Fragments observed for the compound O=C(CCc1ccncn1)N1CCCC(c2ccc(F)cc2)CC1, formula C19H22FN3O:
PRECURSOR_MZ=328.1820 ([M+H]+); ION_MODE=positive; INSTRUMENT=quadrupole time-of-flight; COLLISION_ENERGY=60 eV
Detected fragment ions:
```text
79.030=4
80.050=11 (C5H6N+)
107.061=100 (C6H7N2+)
109.045=3 (C7H6F+)
135.056=14 (C7H7N2O+)
```
Collision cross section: 174.9
